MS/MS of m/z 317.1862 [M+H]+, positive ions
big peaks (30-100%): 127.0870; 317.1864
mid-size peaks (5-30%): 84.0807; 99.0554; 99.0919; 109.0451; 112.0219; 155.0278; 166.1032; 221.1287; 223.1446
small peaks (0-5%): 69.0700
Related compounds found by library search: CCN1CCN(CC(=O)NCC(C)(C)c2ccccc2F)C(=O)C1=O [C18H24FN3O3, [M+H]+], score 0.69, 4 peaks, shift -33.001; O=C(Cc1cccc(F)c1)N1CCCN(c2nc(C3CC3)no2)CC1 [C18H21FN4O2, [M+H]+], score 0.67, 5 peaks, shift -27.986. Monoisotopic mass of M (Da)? 316.1787. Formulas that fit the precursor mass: C18H24N2O3 (+0.7 ppm), C15H25FN2O4 (-2.9 ppm), C13H24F4N2O2 (+4.8 ppm), C11H21FN8O2 (+5.6 ppm), C18H27ClF2 (+6.3 ppm); 25 CHNOPSFCl formulas within 10 ppm. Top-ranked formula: C18H24N2O3. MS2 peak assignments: 223.1446 C12H19N2O2+; 221.1287 C12H17N2O2+; 127.0870 C6H11N2O+; 99.0919 C5H11N2+; 84.0807 C5H10N+. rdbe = 8. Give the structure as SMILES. O=C(CCC1CC1)N1CCCN(C(=O)Oc2ccccc2)CC1. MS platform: Bruker timsTOF Pro 2. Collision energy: stepped 20/40/60 eV. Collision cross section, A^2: 169.1.
